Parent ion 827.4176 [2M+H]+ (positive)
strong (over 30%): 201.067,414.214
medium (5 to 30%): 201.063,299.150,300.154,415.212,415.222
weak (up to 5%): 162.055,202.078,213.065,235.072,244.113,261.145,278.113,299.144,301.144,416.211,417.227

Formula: C21H27N5O4
Groups: amide, tertiary amine, benzene ring, piperazine, morpholine, imidazole
Smiles: Cc1c[nH]c(=O)n1-c1ccc(C(=O)N2CCN(CC(=O)N3CCOCC3)CC2)cc1
Name: 5-methyl-1-(4-{4-[2-(morpholin-4-yl)-2-oxoethyl]piperazine-1-carbonyl}phenyl)-2,3-dihydro-1H-imidazol-2-one
Instrument: Bruker timsTOF Pro 2
Collision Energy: 20/40/60 eV combined
